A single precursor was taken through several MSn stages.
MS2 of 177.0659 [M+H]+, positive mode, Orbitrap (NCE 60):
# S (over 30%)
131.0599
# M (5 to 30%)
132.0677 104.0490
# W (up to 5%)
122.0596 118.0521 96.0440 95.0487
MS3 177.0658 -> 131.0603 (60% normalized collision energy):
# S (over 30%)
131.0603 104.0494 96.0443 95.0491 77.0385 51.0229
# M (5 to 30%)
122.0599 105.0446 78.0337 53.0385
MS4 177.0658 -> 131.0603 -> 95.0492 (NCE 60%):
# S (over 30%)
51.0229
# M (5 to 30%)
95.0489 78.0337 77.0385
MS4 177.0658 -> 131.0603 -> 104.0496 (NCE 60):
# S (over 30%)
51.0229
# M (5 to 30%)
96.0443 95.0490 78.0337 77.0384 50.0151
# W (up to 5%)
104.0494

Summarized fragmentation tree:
C9H9N2O2+ -(CH2O2)-> C8H7N2+ -(CHN)-> C7H6N+
formula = C9H8N2O2
smiles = O=C(O)Cc1c[nH]c2ncccc12
